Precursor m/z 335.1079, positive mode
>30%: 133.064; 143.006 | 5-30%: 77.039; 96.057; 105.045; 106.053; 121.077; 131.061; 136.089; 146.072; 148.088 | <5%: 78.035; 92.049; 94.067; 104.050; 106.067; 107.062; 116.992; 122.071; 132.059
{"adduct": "[M+H]+", "candidate_formulas": "C16H16ClFN4O (+2.9 ppm), C11H22ClF2N2O3P (-5.5 ppm), C19H14F4O (+7.6 ppm); 88 CHNOPSFCl formulas within 10 ppm", "formula": "C16H16ClFN4O", "rdbe": "10", "smiles": "Nc1ccc(C2CCCN2C(=O)Cc2c(F)cccc2Cl)nn1", "instrument": "Bruker timsTOF Pro 2", "collision_energy": "60 eV", "ccs": "173.9"}
